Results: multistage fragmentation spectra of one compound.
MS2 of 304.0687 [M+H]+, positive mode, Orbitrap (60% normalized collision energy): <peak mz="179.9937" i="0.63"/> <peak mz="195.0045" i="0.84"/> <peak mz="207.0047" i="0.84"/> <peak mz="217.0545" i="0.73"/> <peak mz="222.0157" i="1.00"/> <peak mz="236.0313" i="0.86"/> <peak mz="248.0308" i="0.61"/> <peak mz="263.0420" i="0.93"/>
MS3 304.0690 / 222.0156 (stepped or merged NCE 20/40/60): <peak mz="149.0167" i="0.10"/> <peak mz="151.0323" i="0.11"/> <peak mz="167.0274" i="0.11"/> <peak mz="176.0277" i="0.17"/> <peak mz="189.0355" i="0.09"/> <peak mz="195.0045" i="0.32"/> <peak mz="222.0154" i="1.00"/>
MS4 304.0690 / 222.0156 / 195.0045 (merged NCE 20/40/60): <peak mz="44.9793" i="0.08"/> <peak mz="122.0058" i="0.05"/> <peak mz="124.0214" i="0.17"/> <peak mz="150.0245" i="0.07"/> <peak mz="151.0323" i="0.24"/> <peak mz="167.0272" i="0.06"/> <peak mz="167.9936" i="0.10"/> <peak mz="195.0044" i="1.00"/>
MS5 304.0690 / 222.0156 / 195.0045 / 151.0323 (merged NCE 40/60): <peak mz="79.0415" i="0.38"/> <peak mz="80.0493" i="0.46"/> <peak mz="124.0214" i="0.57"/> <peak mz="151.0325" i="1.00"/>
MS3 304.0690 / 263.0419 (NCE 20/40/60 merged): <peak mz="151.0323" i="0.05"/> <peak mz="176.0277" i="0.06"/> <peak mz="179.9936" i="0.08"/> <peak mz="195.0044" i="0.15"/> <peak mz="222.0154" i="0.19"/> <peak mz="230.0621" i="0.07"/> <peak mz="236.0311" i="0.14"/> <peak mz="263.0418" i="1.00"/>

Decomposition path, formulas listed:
C13H14N5S2+, minus C2H3N gives C11H11N4S2+
{"formula": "C13H13N5S2", "smiles": "CNc1nc(-c2cccc(-c3csc(NC)n3)n2)cs1"}
